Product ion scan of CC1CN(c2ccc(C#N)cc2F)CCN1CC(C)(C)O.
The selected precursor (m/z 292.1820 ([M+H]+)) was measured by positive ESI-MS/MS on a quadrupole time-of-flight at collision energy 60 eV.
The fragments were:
100.0187 27
102.0348 10
116.0501 7
120.0251 51 C7H3FN+
127.0296 16 C8H3N2+
128.0498 6 C9H6N+
134.0405 20 C8H5FN+
147.0357 100 C8H4FN2+
148.0331 39
149.0518 20 C8H6FN2+
155.0356 20
155.0605 4 C10H7N2+
160.0435 12 C9H5FN2+
161.0516 19 C9H6FN2+
163.0670 26 C9H8FN2+
173.0516 10 C10H6FN2+
175.0675 5 C10H8FN2+
187.0671 27 C11H8FN2+
188.0653 16
216.0938 10 C12H11FN3+
